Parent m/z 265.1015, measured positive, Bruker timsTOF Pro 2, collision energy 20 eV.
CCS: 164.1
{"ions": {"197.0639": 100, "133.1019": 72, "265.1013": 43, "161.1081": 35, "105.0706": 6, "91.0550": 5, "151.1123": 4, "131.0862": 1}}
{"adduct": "[M+H]+", "neutral_mass": "264.0932", "candidate_formulas": "C21H12 (+1.2 ppm), C13H16N2O2S (+3.7 ppm), C15H17ClO2 (+9.5 ppm); 24 CHNOPSFCl formulas within 10 ppm", "formula": "C13H16N2O2S", "precursor_ion": "C13H17N2O2S+", "smiles": "CC(C)(C)c1ccc(S(=O)(=O)n2ccnc2)cc1"}
